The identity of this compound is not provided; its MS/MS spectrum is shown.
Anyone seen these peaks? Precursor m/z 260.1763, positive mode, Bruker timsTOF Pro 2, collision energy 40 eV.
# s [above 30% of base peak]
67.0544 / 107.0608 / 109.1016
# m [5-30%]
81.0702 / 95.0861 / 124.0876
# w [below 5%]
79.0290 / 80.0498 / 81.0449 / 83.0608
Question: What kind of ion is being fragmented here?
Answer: [M+H]+
Question: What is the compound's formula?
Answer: C15H21N3O
Question: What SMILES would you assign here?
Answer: C1C2CCC1C(CC(=O)NC(C)c1cnccn1)C2
